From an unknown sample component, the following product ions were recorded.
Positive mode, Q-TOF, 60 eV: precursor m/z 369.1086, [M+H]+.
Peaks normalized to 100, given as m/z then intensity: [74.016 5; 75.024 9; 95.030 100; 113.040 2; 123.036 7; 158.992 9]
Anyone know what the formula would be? C17H18F2N2O3S
Any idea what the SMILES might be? c1cc(F)ccc1N(CC)C(=O)CN(C)S(=O)(=O)c1ccc(F)cc1
